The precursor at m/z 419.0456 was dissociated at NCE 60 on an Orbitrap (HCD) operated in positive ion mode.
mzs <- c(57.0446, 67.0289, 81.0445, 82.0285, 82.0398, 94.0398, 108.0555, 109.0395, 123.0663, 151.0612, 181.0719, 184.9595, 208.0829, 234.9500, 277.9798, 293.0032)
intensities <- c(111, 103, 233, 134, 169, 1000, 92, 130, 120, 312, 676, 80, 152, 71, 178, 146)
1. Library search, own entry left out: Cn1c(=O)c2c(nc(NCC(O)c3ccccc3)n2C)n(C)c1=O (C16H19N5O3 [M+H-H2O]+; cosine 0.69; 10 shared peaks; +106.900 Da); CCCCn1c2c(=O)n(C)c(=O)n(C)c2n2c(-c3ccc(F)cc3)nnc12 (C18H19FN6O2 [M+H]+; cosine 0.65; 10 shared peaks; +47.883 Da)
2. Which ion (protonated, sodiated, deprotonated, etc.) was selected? [M+H]+
3. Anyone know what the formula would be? C16H15BrN6O3
4. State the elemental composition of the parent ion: C16H16BrN6O3+
5. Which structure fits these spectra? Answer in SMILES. COc1ccc(Br)cc1-c1nnc2n(C)c3c(=O)n(C)c(=O)n(C)c3n12
